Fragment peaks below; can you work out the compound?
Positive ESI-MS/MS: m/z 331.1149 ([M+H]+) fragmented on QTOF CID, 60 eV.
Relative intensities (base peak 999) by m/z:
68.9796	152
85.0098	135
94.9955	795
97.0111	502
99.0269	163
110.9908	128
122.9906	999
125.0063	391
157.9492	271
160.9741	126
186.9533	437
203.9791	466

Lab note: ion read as [M+H]+, so M = 331.1149 - 1.0073 = 330.1076 Da.
Accurate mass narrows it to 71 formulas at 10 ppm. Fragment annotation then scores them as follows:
C12H22ClF2N2O2P +0.2 ppm, 82%
C12H16F2N6OS +0.6 ppm, 84%
C22H18OS -0.6 ppm, 72%
C14H22N2O3S2 +1.3 ppm, 100%
C14H20ClFN4S -1.5 ppm, 91%
The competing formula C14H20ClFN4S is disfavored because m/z 157.9492, explained by C14H22N2O3S2 as C5H2O2S2+, is not a subformula ion of it.
C14H22N2O3S2 accounts for the largest share of fragment intensity and is selected (+1.3 ppm, RDBE 5).
Going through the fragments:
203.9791 C6H6NO3S2+, loss of C8H17N
186.9533 C6H3O3S2+, loss of C8H20N2
157.9492 C5H2O2S2+, loss of C9H21N2O
125.0063 C6H5OS+, loss of C8H18N2O2S
122.9906 C6H3OS+, loss of C8H20N2O2S
97.0111 C5H5S+, loss of C9H18N2O3S
94.9955 C5H3S+, loss of C9H20N2O3S
This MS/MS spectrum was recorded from Cc1cc(S(N)(=O)=O)sc1C(=O)N(C)CC1CCCCC1, which has the formula C14H22N2O3S2.
